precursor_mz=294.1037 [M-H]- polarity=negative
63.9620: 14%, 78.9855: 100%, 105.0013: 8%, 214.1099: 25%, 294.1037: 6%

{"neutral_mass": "295.1103", "formula": "C12H17N5O2S", "fragments": "214.1099 C11H12N5-; 78.9855 CH3O2S-; 63.9620 O2S-", "smiles": "CCCc1cc(N2CC(S(C)(=O)=O)C2)n2ncnc2n1", "instrument": "Orbitrap ID-X", "collision_energy": "30% (normalized)"}
